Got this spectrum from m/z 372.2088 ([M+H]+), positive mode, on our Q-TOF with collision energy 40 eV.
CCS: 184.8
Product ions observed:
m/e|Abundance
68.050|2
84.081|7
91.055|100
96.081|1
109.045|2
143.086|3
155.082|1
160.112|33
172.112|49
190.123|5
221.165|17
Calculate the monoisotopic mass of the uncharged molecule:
371.2009
State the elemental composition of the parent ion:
C21H27FN3O2+
Propose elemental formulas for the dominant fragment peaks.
221.165 C13H21N2O+; 172.112 C12H14N+; 160.112 C11H14N+; 91.055 C7H7+; 84.081 C5H10N+
What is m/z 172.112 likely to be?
C12H14N+
What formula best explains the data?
C21H26FN3O2
Hydrogen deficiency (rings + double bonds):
10
What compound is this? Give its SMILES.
C(N(C)C(=O)NCc1cccc(F)c1)C1(O)CCN(Cc2ccccc2)C1
